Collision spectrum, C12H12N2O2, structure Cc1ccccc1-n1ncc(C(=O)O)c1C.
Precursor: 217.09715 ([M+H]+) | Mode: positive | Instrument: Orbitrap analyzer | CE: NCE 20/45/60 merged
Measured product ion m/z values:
65.03839:8 91.05406:27[C7H7+] 103.05405:2 105.06972:2 117.05720:10 130.06507:9 131.07288:14 132.08068:10 133.07598:3 144.08072:3 146.09644:4 156.06799:2[C10H8N2+] 158.08374:3[C10H10N2+] 171.09177:2[C11H11N2+] 173.10745:11[C11H13N2+] 199.08663:5[C12H11N2O+] 217.09716:100[C12H13N2O2+]
